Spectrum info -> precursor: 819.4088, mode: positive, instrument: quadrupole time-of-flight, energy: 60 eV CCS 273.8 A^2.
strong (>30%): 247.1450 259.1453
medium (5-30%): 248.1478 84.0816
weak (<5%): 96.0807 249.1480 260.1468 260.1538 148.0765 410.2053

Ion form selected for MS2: [2M+H]+. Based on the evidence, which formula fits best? C23H27N3O4. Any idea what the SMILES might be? c1c(NC(=O)C2CCCCN2CC(=O)Nc2ccccc2OC)ccc2c1CCO2.
